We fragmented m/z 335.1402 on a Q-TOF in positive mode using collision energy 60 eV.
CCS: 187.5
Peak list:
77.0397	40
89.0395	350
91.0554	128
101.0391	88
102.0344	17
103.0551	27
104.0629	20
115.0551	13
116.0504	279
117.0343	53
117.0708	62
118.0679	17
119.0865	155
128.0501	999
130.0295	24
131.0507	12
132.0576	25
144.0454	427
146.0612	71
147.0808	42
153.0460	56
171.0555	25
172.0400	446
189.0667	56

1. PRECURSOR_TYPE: [M+H]+
2. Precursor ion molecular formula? C20H19N2O3+
3. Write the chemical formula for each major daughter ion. 172.0400 C10H6NO2+, 144.0454 C9H6NO+, 128.0501 C9H6N+
4. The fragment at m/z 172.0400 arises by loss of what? C10H13NO
5. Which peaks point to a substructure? 91.0554 = benzyl/tropylium
6. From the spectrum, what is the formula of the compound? C20H18N2O3
7. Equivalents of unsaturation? 13
8. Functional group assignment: amide, benzene ring, pyridine
9. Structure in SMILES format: c12c(C)cccc1C(NC(=O)c1c[nH]c(=O)c3ccccc13)CCO2
10. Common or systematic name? N-[(4R)-8-methyl-3,4-dihydro-2H-1-benzopyran-4-yl]-1-oxo-1,2-dihydroisoquinoline-4-carboxamide
